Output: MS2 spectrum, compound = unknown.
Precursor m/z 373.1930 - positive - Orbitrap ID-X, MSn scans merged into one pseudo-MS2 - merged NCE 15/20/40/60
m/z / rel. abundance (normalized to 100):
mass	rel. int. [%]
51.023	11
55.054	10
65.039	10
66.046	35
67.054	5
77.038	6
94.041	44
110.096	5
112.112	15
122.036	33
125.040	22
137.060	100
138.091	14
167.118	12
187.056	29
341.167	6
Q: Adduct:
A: [M+H]+
Q: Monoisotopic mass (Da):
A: 372.1861
Q: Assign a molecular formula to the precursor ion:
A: C18H27F2N2O4+
Q: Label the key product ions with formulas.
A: 187.056 C9H9F2O2+, 137.060 C8H9O2+, 122.036 C7H6O2+, 94.041 C6H6O+, 66.046 C5H6+
Q: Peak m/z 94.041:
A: C6H6O+
Q: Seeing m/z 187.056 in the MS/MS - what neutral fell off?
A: C9H18N2O2
Q: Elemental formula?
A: C18H26F2N2O4
Q: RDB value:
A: 6
Q: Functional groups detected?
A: methoxy; urea; benzene ring
Q: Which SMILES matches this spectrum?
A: COc1ccc(CNC(=O)N2CCCC(C)(OC)CC2)cc1OC(F)F
